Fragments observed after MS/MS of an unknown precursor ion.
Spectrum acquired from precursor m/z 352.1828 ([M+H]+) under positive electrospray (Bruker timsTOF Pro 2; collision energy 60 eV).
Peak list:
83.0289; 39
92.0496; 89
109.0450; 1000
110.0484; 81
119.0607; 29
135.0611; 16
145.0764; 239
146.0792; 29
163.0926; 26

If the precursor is [M+H]+, then M = 352.1828 - 1.0073 = 351.1755 Da.
My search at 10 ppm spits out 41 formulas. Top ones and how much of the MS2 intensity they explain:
C18H23F2N3O2 -0.9 ppm, 100%
C21H22FN3O +2.4 ppm, 98%
C16H28F2NO3P -5.6 ppm, 100%
NOTE: C21H22FN3O and C18H23F2N3O2 tie on coverage -> reporting C21H22FN3O (+2.4 ppm, RDBE 12)
Breaking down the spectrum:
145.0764 C9H9N2+, loss of C12H14FNO
109.0450 C7H6F+, loss of C14H17N3O; fluorobenzyl
92.0496 C6H6N+, loss of C15H17FN2O
The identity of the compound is CC(NC(=O)C1(c2ccccc2F)CCCC1)c1nc2ccccc2[nH]1, formula C21H22FN3O.
Note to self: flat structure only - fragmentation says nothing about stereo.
